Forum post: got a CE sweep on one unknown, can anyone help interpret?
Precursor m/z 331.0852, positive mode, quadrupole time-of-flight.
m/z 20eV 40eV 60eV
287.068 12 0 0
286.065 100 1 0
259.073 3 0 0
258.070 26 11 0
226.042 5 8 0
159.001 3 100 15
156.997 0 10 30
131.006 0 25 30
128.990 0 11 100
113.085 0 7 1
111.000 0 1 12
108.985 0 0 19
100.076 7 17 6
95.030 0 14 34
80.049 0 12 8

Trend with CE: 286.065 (C13H14ClFNO3+) dominant early, 128.990 (C6H3ClF+) dominant late.
{"adduct": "[M+H]+", "fragments": "286.065 C13H14ClFNO3+, 258.070 C12H14ClFNO2+, 159.001 C7H5ClFO+, 131.006 C6H5ClF+, 128.990 C6H3ClF+, 111.000 C6H4Cl+, 100.076 C5H10NO+, 95.030 C6H4F+", "formula": "C14H16ClFN2O4", "name": "(2S,4S)-1-[2-(3-chloro-4-fluorophenoxy)acetyl]-4-methoxypyrrolidine-2-carboxamide", "smiles": "COC1CC(C(N)=O)N(C(=O)COc2ccc(F)c(Cl)c2)C1"}
